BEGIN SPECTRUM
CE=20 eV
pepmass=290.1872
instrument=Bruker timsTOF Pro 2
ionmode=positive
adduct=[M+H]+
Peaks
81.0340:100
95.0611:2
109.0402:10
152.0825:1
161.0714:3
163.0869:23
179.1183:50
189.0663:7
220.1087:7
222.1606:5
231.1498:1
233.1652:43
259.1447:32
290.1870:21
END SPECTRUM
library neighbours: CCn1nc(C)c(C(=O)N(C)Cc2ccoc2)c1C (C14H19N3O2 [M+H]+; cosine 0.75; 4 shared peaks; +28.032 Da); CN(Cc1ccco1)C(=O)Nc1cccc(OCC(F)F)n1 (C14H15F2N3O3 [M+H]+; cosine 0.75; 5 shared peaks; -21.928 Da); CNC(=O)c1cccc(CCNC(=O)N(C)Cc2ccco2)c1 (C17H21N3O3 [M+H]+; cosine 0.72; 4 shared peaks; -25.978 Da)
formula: C16H23N3O2
fragments: 259.1447 C15H19N2O2+; 179.1183 C10H15N2O+; 81.0340 C5H5O+
smiles: CCC(CC)n1nc(C(=O)N(C)Cc2ccoc2)cc1C
